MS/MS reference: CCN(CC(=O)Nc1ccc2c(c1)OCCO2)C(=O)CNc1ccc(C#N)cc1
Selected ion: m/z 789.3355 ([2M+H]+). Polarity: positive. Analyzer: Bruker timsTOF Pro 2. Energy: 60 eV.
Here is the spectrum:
(244.1095 842) (C13H14N3O2+)
(237.1287 91)
(216.1128 204) (C12H14N3O+)
(131.0603 1000) (C8H7N2+)
(114.0555 305) (C5H8NO2+)
(86.0612 471) (C4H8NO+)
